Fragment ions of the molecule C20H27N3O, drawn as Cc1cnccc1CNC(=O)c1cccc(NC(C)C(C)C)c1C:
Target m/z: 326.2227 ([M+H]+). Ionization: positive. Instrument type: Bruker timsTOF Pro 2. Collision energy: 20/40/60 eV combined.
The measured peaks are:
79.055/78
93.058/81 "C6H7N+"
106.066/400 "C7H8N+"
108.081/315 "C7H10N+"
134.060/208 "C8H8NO+"
149.071/180 "C8H9N2O+"
204.139/88 "C13H18NO+"
256.145/1000 "C15H18N3O+"
326.223/763 "C20H28N3O+"
Collision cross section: 196.7
